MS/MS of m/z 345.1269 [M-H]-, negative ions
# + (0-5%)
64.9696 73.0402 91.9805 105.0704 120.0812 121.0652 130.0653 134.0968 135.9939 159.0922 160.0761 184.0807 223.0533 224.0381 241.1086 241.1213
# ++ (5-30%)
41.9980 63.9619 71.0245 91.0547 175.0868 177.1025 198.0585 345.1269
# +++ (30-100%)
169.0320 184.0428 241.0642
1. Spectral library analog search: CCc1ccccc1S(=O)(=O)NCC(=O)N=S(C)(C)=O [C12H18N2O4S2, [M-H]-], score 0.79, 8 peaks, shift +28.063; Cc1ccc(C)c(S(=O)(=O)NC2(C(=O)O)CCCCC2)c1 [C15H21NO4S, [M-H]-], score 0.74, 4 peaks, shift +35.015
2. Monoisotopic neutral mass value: 346.1351
3. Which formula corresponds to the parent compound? C18H22N2O3S
4. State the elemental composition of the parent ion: C18H21N2O3S-
5. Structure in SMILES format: C(CNC(=O)CNS(=O)(=O)c1cc(C)ccc1C)c1ccccc1
6. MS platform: Orbitrap ID-X
7. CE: NCE 45
